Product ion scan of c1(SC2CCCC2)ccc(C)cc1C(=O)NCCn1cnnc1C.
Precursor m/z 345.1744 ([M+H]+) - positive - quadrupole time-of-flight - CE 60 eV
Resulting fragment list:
Tall (over 30%): 150.0378; 123.0269. Medium (5 to 30%): 151.0219; 116.0499; 117.0575; 194.0639. Short (up to 5%): 91.0546; 149.0307.
